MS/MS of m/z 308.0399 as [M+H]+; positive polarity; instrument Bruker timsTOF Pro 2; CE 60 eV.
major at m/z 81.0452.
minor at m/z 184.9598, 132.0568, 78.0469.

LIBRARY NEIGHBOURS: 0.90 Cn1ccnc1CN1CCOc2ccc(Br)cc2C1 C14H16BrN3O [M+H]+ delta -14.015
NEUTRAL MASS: 307.0320
FORMULA: C13H14BrN3O
PRECURSOR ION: C13H15BrN3O+
FRAGMENTS: 81.0452 C4H5N2+; 78.0469 C6H6+
SMILES: Brc1ccc2c(c1)CN(Cc1c[nH]cn1)CCO2
